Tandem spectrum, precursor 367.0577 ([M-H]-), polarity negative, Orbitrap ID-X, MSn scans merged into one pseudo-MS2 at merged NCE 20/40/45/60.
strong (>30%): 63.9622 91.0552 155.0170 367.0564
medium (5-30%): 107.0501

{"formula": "C19H16N2O2S2", "precursor_ion": "C19H15N2O2S2-", "fragments": "155.0170 C7H7O2S-; 91.0552 C7H7-; 63.9622 O2S-", "smiles": "Cc1ccc(S(=O)(=O)Nc2cc(-c3ccc(C#N)s3)ccc2C)cc1", "name": "N-(5-(5-Cyanothiophen-2-yl)-2-methylphenyl)-4-methylbenzenesulfonamide"}
